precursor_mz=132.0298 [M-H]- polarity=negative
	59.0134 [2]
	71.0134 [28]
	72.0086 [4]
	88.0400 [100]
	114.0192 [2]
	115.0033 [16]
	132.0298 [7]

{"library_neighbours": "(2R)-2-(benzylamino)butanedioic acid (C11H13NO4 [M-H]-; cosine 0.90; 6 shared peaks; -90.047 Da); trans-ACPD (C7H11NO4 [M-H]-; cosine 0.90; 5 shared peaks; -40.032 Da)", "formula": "C4H7NO4", "fragments": "115.0033 C4H3O4-; 88.0400 C3H6NO2-; 72.0086 C2H2NO2-; 71.0134 C3H3O2-", "np_class": "Amino acids and Peptides > Small peptides > Aminoacids", "smiles": "NC(CC(=O)O)C(=O)O", "instrument": "Orbitrap ID-X", "collision_energy": "NCE 30%"}
